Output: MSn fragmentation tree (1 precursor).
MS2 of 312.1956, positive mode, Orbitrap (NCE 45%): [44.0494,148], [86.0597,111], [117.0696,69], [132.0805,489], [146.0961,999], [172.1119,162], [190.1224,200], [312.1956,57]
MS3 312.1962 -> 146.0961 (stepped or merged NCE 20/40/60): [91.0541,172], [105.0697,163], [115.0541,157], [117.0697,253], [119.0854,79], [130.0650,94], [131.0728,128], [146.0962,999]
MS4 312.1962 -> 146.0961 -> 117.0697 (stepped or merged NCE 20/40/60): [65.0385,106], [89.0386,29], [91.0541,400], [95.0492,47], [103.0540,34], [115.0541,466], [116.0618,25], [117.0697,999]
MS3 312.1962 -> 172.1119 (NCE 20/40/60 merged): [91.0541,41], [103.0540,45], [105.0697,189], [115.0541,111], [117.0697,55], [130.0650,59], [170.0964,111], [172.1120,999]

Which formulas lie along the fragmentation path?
C20H26NO2+ -(C10H14O2)-> C10H12N+ -(CH3N)-> C9H9+
C20H26NO2+ -(C8H12O2)-> C12H14N+
Adduct	[M+H]+
Formula	C20H25NO2
Smiles	Cc1cccc(C)c1OCC(O)CN1CCc2ccccc2C1
